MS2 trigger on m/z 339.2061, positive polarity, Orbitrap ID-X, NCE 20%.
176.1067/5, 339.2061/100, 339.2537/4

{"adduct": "[M+H]+", "formula": "C21H26N2O2", "rdbe": "10", "groups": "amide, benzene ring, pyridine", "smiles": "Cc1ccccc1CCC(=O)NC(c1cccnc1)C1CCOCC1"}
